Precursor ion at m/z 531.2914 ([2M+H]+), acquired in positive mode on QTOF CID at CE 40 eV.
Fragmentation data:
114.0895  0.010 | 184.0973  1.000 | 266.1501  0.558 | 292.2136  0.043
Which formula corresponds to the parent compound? C13H19N3O3. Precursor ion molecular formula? C26H39N6O6+. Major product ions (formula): 266.1501 C13H20N3O3+, 184.0973 C9H14NO3+. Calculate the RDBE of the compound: 6. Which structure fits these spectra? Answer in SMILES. Cc1nccn1CCCC(=O)N1CCC(C(=O)O)C1.
